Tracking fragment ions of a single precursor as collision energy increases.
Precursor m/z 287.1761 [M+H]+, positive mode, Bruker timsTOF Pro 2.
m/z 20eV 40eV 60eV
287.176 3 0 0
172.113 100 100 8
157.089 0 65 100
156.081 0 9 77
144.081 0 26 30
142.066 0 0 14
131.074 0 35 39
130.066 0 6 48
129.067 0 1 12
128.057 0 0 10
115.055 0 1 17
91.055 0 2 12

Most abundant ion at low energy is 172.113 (C12H14N+); at high energy it is 157.089 (C11H11N+).
Annotate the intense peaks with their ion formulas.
172.113 C12H14N+, 157.089 C11H11N+, 156.081 C11H10N+, 144.081 C10H10N+, 142.066 C10H8N+, 131.074 C9H9N+, 130.066 C9H8N+, 115.055 C9H7+
What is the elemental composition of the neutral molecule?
C17H22N2O2
Write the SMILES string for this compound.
CC(Cc1cn(C)c2ccccc12)NC(=O)C1CCOC1
